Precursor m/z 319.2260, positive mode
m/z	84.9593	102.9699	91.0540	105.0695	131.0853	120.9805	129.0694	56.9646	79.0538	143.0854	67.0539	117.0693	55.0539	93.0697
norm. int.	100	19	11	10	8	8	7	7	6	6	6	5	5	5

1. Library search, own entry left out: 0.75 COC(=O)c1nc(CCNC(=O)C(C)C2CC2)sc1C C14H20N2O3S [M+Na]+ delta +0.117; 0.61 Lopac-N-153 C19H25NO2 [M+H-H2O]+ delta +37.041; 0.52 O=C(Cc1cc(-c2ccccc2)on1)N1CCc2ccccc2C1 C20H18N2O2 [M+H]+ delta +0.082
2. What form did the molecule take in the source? [M+H-2H2O]+
3. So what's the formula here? C20H34O5
4. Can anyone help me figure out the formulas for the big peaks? 131.0853 C10H11+, 129.0694 C10H9+, 105.0695 C8H9+, 91.0540 C7H7+, 79.0538 C6H7+
5. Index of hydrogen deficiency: 4
6. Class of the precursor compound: Fatty Acyls / Eicosanoids
7. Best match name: (Z)-7-[(1R,3R,5S)-3,5-dihydroxy-2-[(E,3S)-3-hydroxyoct-1-enyl]cyclopentyl]hept-5-enoic acid
8. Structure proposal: CCCCCC(O)C=CC1C(O)CC(O)C1CC=CCCCC(=O)O
9. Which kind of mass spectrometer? Orbitrap ID-X
10. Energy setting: NCE 60%
